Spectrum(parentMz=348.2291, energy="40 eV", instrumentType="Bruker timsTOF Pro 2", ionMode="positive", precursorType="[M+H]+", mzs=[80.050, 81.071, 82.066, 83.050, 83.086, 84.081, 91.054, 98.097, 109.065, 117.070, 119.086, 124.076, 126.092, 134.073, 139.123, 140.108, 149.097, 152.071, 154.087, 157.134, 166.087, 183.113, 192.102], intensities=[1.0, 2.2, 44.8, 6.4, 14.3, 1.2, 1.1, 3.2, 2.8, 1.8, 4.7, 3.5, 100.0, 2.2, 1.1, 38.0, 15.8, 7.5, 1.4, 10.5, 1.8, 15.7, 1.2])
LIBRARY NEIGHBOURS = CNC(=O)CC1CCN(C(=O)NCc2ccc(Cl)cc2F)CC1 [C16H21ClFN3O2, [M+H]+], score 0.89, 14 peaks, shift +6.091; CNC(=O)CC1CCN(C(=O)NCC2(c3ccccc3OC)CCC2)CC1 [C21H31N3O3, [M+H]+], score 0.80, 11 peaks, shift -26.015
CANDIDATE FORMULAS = C17H34NO4P (-2.1 ppm), C19H29N3O3 (+2.7 ppm), C14H27F2N7O (-7.8 ppm), C17H28F3N3O (+9.7 ppm); 20 CHNOPSFCl formulas within 10 ppm
FORMULA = C19H29N3O3
FRAGMENTS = 183.113 C9H15N2O2+, 157.134 C8H17N2O+, 152.071 C8H10NO2+, 149.097 C10H13O+, 140.108 C8H14NO+, 126.092 C7H12NO+, 83.086 C6H11+, 82.066 C5H8N+
SMILES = CNC(=O)CC1CCN(C(=O)NCCc2cc(C)ccc2OC)CC1
